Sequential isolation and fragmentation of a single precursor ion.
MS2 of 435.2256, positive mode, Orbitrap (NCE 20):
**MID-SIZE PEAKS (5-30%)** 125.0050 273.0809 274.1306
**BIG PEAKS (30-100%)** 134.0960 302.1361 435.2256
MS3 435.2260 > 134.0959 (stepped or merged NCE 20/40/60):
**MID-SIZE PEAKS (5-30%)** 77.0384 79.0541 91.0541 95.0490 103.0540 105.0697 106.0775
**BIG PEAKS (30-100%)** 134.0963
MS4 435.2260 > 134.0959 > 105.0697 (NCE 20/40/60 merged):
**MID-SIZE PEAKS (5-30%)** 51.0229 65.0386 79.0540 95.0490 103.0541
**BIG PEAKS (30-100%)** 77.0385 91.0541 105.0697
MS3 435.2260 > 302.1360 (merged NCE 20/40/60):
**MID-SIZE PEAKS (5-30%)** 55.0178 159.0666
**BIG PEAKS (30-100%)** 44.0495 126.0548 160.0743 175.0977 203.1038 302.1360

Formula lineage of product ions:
C22H27N8O2+ -(C13H15N7O2)-> C9H12N+ -(CH3N)-> C8H9+
C22H27N8O2+ -(C9H11N)-> C13H16N7O2+
ADDUCT	[M+H]+
FORMULA	C22H26N8O2
SMILES	Cc1ccc(N2CC(C(=O)N3CCN(c4ncnc5c4nnn5C)CC3)CC2=O)cc1C
